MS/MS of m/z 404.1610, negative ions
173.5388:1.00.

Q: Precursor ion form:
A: [M+Cl]-
Q: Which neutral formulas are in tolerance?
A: C18H23N7O2 (+0.7 ppm), C14H28FN3O7 (+1.3 ppm), C17H27N3O6 (+4.4 ppm); 26 CHNOPSFCl formulas within 5 ppm
Q: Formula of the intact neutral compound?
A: C18H23N7O2
Q: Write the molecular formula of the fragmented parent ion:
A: C18H23ClN7O2-
Q: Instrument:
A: Orbitrap ID-X
Q: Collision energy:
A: NCE 30
